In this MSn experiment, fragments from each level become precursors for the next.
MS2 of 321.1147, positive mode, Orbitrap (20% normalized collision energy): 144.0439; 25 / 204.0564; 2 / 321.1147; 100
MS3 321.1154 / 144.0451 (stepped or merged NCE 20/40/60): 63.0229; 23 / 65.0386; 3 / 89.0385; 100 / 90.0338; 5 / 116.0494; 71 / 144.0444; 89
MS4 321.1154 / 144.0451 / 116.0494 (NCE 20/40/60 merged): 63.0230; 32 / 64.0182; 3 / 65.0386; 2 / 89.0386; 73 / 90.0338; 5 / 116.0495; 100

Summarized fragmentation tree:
C18H14FN4O+, minus C9H8FN3 gives C9H6NO+, minus CO gives C8H6N+
- Ionization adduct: [M+H]+
- Which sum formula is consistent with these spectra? C18H13FN4O
- Structure, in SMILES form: Cc1c(C#N)cccc1C(=O)Nc1cn[nH]c1-c1ccccc1F
